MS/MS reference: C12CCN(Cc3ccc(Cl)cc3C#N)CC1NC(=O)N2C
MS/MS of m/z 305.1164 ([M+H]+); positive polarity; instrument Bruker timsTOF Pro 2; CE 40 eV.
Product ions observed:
99.0558 [2] = C4H7N2O+
123.0000 [6] = C7H4Cl+
125.0713 [3] = C6H9N2O+
150.0112 [100] = C8H5ClN+
203.0371 [4] = C11H8ClN2+
231.0696 [6] = C13H12ClN2+
Ion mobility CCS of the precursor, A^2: 171.2
